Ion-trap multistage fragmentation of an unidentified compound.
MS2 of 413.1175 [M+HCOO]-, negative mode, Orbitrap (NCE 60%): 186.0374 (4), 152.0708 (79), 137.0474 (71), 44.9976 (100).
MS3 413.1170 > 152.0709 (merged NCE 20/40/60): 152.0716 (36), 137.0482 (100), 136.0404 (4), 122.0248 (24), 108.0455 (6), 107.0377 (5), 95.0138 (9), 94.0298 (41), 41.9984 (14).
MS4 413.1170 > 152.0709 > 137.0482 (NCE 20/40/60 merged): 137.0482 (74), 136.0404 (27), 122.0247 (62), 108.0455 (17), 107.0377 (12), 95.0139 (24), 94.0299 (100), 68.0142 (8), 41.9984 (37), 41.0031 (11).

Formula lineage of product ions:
C21H21N2O5S- -(C13H11NO3S)-> C8H10NO2- -(CH3)-> C7H7NO2-
{"formula": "C20H20N2O3S", "smiles": "COc1cc(NC(=O)NCc2ccccc2-c2ccsc2)cc(OC)c1"}
